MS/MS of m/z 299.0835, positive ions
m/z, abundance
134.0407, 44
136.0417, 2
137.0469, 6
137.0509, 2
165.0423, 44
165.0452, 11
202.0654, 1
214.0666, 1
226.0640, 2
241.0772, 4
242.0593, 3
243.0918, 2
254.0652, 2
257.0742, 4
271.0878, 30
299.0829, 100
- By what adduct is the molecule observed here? [M+H]+
- Neutral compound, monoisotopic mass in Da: 298.0754
- Formula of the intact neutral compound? C16H11FN2O3
- SMILES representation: N#Cc1ccc(F)cc1COc1cccc2c1NC(=O)CO2
- MS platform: Bruker timsTOF Pro 2
- Which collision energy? 20 eV
- CCS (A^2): 158.2
